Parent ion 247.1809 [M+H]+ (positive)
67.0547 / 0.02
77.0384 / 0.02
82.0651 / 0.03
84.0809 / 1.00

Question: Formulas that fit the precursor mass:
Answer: C15H22N2O (+1.7 ppm), C12H23FN2O2 (-3.0 ppm), C14H27ClO (-5.8 ppm), C8H19FN8 (+7.9 ppm); 5 CHNOPSFCl formulas within 10 ppm
Question: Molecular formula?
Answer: C15H22N2O
Question: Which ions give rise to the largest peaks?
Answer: 84.0809 C5H10N+, 82.0651 C5H8N+
Question: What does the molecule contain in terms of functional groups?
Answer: amide; aniline nitrogen; benzene ring; piperidine
Question: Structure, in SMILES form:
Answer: CCCC(=O)N1CCCC(Nc2ccccc2)C1
Question: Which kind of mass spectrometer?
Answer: Bruker timsTOF Pro 2
Question: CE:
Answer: 60 eV
Question: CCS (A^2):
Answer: 158.3
